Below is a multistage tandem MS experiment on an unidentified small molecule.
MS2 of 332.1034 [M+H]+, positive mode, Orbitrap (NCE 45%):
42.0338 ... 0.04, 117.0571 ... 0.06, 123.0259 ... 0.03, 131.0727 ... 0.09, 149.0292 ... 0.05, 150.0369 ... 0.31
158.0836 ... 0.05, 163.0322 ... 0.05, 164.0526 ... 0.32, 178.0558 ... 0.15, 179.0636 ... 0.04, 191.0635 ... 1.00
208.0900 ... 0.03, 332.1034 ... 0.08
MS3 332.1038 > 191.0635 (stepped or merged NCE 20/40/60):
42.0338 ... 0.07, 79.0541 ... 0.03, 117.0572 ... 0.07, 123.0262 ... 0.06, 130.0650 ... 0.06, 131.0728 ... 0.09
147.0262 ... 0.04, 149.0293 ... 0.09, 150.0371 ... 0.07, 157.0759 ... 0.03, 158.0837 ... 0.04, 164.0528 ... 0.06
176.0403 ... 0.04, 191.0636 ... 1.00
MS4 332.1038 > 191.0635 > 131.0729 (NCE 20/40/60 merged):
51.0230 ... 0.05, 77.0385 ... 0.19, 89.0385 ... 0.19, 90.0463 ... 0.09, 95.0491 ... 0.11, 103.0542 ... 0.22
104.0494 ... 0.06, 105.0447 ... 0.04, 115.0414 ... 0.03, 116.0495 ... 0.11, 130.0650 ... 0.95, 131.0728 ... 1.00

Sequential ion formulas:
C14H17F3N3OS+ -(C4H6F3NO)-> C10H11N2S+
Provide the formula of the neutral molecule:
C14H16F3N3OS
Structure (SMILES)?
Cn1cc(-c2ccc(CCNC(=O)CCC(F)(F)F)s2)cn1
